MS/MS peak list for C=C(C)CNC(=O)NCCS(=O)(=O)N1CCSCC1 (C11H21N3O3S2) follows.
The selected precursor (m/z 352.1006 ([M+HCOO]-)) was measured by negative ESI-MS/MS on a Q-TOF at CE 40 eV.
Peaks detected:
[104.9888: 4 (C2H3NO2S-), 113.0709: 4 (C5H9N2O-), 120.0116: 40 (C3H6NO2S-), 125.0704: 6 (C6H9N2O-), 132.0115: 5 (C4H6NO2S-), 149.0387: 100 (C4H9N2O2S-), 166.0002: 64 (C4H8NO2S2-), 180.0161: 4]
